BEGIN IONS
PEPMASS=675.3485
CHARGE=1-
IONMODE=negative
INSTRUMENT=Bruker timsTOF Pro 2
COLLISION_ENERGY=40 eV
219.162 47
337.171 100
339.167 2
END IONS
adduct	[2M-H]-
formula	C16H26N4O2S
fragments	337.171 C16H25N4O2S-; 219.162 C12H19N4-
rdbe	6
smiles	C=CCCS(=O)(=O)N1CC(c2nc(C(C)C)n[nH]2)C(C2CC2)C1
name	5-[(3R,4R)-1-(but-3-ene-1-sulfonyl)-4-cyclopropylpyrrolidin-3-yl]-3-(propan-2-yl)-1H-1,2,4-triazole
